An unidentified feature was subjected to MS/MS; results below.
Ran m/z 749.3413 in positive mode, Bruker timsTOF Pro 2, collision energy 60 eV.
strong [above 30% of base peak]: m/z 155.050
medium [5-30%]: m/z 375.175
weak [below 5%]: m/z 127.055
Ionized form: [2M+H]+
Formula: C20H26N2O3S
Tentative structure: CC(C)S(=O)(=O)NCC1CCCN(C(=O)c2cccc3ccccc23)C1
